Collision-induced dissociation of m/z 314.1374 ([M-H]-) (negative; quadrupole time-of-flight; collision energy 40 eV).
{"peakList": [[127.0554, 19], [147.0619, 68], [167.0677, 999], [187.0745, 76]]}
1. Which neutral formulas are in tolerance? C16H20F3NO2 (+0.2 ppm), C14H17N7O2 (+1.0 ppm), C16H23F2NOS (-6.9 ppm); 35 CHNOPSFCl formulas within 10 ppm
2. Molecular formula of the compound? C16H20F3NO2
3. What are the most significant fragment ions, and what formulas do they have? 187.0745 C10H10F3-, 167.0677 C10H9F2-, 147.0619 C10H8F-
4. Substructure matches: amide; benzene ring; trifluoromethyl
5. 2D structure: CC(C)(CNC(=O)C1CCOC1)c1ccc(C(F)(F)F)cc1
